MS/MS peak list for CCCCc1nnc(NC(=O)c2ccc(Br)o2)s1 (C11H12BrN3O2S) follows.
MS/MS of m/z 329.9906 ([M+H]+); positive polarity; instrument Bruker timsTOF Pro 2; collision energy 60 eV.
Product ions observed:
172.9239:999 162.9529:21 144.9287:110 116.9337:589 94.0050:25 66.0099:139
